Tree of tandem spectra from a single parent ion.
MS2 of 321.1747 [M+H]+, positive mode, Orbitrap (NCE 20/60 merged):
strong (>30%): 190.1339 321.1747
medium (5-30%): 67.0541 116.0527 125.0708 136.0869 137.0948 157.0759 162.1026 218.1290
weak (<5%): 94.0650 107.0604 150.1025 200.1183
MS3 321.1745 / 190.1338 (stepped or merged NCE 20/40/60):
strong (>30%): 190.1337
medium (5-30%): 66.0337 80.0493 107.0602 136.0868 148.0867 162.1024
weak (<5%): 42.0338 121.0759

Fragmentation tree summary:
C16H25N4OS+, minus C5H9NOS gives C11H16N3+
formula	C16H24N4OS
smiles	Cc1cc(N2CCCC(C(=O)N3CCSCC3)C2)nc(C)n1
